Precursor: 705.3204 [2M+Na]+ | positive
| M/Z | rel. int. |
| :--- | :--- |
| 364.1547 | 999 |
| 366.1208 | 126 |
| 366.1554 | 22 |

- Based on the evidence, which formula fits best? C18H20FN5O
- Molecular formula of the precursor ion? C36H40F2N10NaO2+
- MS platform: Bruker timsTOF Pro 2
- Which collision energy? 40 eV
- CCS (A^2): 264.8
